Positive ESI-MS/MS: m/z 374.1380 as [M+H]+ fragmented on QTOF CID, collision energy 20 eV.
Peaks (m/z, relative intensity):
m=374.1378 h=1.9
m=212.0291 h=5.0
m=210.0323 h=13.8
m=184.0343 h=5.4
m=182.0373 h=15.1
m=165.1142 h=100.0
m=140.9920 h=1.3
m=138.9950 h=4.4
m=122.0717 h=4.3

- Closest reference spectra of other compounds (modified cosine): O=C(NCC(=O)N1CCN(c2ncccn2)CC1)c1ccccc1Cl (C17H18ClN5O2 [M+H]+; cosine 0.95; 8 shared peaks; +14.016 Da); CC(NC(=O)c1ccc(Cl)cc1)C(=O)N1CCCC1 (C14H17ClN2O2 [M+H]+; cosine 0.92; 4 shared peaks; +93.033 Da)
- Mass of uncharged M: 373.1306
- Possible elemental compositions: C18H20ClN5O2 (+0.5 ppm), C15H24Cl2F3N3 (+2.1 ppm), C13H20FN7O3S (-6.7 ppm), C14H26Cl2FN3O3 (-7.5 ppm); 92 CHNOPSFCl formulas within 10 ppm
- What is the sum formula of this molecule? C18H20ClN5O2
- Identify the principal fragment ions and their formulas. 210.0323 C10H9ClNO2+; 182.0373 C9H9ClNO+; 165.1142 C8H13N4+
- Structural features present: amide; benzene ring; piperazine; pyrimidine; aryl chloride
- SMILES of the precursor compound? CC(NC(=O)c1ccccc1Cl)C(=O)N1CCN(c2ncccn2)CC1
